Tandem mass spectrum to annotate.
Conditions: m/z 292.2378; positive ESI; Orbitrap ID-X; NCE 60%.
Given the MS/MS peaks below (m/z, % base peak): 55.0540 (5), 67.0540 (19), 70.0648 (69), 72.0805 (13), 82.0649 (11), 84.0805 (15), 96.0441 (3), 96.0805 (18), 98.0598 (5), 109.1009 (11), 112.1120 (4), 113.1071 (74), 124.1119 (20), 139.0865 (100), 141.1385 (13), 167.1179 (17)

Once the [M+H]+ adduct is accounted for, M = 292.2378 - 1.0073 = 291.2305 Da.
2 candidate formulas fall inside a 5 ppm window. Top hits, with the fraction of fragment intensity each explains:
C17H29N3O -1.9 ppm, 100%
C10H26FN9 +3.4 ppm, 69%
Evidence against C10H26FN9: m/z 139.0865 is matched only by C7H11N2O+ from C17H29N3O.
Going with C17H29N3O here - most fragments fit it, -1.9 ppm off, RDBE 5.
Fragment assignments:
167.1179 C9H15N2O+, loss of C8H15N
139.0865 C7H11N2O+, loss of C10H19N
124.1119 C8H14N+, loss of C9H16N2O
113.1071 C6H13N2+, loss of C11H17NO
96.0805 C6H10N+, loss of C11H20N2O
84.0805 C5H10N+, loss of C12H20N2O
72.0805 C4H10N+, loss of C13H20N2O
70.0648 C4H8N+, loss of C13H22N2O; pyrrolinium (proline/pyrrolidine immonium)
67.0540 C5H7+, loss of C12H23N3O
Observed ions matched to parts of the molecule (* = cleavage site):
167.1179 *C(=O)N1CCC(N2CCCC2)C1
124.1119 *NCC12CCC(CC1)C2
84.0805 *C(*)N1CCCC1
72.0805 *N1CCCC1
ID: O=C(NCC12CCC(CC1)C2)N1CCC(N2CCCC2)C1  FORMULA: C17H29N3O
